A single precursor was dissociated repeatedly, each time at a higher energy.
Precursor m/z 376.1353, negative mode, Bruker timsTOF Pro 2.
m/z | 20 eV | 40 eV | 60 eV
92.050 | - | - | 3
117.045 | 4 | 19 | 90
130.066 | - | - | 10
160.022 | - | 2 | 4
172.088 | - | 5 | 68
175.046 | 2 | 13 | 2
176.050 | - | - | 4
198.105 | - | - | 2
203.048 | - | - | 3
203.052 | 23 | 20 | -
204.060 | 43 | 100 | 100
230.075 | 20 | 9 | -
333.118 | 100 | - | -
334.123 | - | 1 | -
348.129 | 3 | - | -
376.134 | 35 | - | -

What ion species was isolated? [M-H]-
Give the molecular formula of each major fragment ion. 230.075 C12H12N3S-; 204.060 C10H10N3S-; 203.052 C10H9N3S-; 172.088 C10H10N3-
Formula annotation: C19H19N7S
Proposed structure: CCc1ccc(-c2nnc(SC(C)c3nnnn3-c3ccccc3)[nH]2)cc1
Any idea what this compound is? 5-(1-{[5-(4-ethylphenyl)-4H-1,2,4-triazol-3-yl]sulfanyl}ethyl)-1-phenyl-1H-1,2,3,4-tetrazole
